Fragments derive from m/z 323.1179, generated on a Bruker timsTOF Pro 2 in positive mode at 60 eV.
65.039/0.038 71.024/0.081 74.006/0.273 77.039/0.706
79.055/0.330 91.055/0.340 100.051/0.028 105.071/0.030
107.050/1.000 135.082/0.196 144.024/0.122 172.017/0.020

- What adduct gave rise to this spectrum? [M+H]+
- Anyone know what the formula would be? C14H18N4O3S
- Label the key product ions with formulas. 107.050 C7H7O+, 91.055 C7H7+, 77.039 C6H5+
- Key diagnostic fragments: 91.055 = benzyl/tropylium; 77.039 = phenyl
- Which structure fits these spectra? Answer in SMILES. CCOc1cccc(CNC(=O)CSc2n[nH]c(=O)n2C)c1
